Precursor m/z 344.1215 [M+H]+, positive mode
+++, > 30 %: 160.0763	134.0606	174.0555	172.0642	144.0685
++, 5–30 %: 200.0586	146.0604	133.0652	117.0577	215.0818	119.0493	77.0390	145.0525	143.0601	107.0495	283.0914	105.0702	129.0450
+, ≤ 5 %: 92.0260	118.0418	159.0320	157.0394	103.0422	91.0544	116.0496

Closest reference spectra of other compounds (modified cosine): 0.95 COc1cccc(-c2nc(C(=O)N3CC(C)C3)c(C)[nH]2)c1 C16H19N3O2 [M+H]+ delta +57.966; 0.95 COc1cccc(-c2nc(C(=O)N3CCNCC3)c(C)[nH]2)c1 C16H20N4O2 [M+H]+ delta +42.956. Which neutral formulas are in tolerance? C19H19FNO2P (+1.4 ppm), C17H20ClF2NO2 (-2.4 ppm), C18H15F2N3O2 (+2.9 ppm); 70 CHNOPSFCl formulas within 10 ppm. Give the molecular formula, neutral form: C18H15F2N3O2. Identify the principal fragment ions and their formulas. 215.0818 C12H11N2O2+, 200.0586 C11H8N2O2+, 144.0685 C9H8N2+, 143.0601 C9H7N2+, 77.0390 C6H5+. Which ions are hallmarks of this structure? 77.0390 = phenyl. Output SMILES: COc1cccc(-c2nc(C(=O)Nc3ccc(F)cc3F)c(C)[nH]2)c1. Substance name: N-(2,4-difluorophenyl)-2-(3-methoxyphenyl)-5-methyl-1H-imidazole-4-carboxamide. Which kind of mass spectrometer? Bruker timsTOF Pro 2. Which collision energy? 60 eV. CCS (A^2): 184.2.
